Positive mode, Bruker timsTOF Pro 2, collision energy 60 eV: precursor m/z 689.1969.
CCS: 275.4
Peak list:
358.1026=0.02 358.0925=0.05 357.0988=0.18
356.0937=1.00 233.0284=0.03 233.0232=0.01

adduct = [2M+Na]+
formula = C17H19NO4S
smiles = O=S(=O)(NCC1CCCO1)c1ccc(Oc2ccccc2)cc1
name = N-[(oxolan-2-yl)methyl]-4-phenoxybenzene-1-sulfonamide
